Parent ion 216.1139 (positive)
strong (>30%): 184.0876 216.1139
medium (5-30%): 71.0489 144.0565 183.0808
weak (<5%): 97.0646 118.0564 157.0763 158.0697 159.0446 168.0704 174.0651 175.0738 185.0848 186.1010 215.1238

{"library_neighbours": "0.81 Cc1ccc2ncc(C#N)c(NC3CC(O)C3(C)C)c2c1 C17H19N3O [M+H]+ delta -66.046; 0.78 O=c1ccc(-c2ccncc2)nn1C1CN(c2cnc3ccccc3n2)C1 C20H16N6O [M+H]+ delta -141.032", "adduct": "[M+H-CH3OH]+", "formula": "C13H17N3O2", "fragments": "184.0876 C11H10N3+; 183.0808 C11H9N3+; 144.0565 C8H6N3+; 97.0646 C6H9O+; 71.0489 C4H7O+", "neutral_losses": "CH4O (methanol) to 184.0876", "smiles": "COCC1CC(OC)CN1c1ncccc1C#N", "instrument": "Bruker timsTOF Pro 2", "collision_energy": "20 eV", "ccs": "144.2"}
